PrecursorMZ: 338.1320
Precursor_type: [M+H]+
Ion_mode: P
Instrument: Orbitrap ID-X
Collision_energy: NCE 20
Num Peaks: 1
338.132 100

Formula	C19H19N3OS
